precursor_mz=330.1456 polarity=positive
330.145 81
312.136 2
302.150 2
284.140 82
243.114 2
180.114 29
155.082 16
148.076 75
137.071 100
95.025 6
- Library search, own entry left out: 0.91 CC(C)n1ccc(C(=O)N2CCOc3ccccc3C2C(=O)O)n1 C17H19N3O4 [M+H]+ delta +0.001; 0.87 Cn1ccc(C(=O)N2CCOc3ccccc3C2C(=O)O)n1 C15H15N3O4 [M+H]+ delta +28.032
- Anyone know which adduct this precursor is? [M+H]+
- Neutral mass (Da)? 329.1376
- Empirical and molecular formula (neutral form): C17H19N3O4
- Give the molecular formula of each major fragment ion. 284.140 C16H18N3O2+, 180.114 C9H14N3O+, 148.076 C9H10NO+, 137.071 C7H9N2O+, 95.025 C4H3N2O+
- Structure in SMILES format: CC(C)n1cnc(C(=O)N2CCOc3ccccc3C2C(=O)O)c1
- Instrument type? Bruker timsTOF Pro 2
- Which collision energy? 20 eV
- Collision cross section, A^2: 178.1
